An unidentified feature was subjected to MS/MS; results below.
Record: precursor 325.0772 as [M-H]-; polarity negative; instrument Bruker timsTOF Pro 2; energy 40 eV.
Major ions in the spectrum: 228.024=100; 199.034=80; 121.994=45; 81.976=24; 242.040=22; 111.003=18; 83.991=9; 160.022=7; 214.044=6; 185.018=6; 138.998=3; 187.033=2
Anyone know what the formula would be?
C16H14N4O2S
Write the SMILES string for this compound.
C=CCNC(=O)Cn1cnc2c(-c3ccccc3)nsc2c1=O
